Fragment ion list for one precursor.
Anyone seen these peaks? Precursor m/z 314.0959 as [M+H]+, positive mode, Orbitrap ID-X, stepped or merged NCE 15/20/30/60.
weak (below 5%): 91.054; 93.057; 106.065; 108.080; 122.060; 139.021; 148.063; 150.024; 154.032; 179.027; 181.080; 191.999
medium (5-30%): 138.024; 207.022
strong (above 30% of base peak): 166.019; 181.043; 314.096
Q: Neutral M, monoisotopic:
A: 313.0885
Q: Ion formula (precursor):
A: C16H16N3O2S+
Q: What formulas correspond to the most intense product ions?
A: 207.022 C9H7N2O2S+, 181.043 C8H9N2OS+, 166.019 C7H6N2OS+, 138.024 C6H6N2S+, 108.080 C7H10N+
Q: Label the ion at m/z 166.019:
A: C7H6N2OS+
Q: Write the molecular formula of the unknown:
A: C16H15N3O2S
Q: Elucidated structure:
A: COc1ccc2nc(NC(=O)Nc3cccc(C)c3)sc2c1
Q: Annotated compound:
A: 1-(6-methoxy-1,3-benzothiazol-2-yl)-3-(3-methylphenyl)urea
